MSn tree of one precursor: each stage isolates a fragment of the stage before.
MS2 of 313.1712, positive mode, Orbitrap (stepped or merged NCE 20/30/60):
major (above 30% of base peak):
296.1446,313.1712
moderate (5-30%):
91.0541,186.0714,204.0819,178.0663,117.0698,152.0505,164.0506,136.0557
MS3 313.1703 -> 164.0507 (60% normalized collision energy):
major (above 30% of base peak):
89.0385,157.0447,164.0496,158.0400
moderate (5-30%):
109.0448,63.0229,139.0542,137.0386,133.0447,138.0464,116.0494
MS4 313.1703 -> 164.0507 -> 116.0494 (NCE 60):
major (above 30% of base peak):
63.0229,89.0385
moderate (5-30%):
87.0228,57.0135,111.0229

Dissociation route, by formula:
C19H22FN2O+ -(C10H15N)-> C9H7FNO+ -(CHFO)-> C8H6N+
1. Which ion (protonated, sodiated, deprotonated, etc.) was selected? [M+H]+
2. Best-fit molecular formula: C19H21FN2O
3. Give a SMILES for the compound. NC(=O)c1c(F)cccc1N1CCC(Cc2ccccc2)CC1
